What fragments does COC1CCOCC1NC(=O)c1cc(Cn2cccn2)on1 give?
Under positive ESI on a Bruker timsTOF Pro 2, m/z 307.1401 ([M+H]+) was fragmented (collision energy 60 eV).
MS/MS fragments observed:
No.;m/z;RA %;assignment
1;81.0443;100;C4H5N2+
2;148.0511;46;C7H6N3O+
3;80.0126;44;C4H2NO+
4;105.0453;39;C6H5N2+
5;83.0490;32;C5H7O+
6;132.0559;28;C7H6N3+
7;69.0444;20;C3H5N2+
8;118.0518;16;
Ion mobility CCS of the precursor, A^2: 172.8
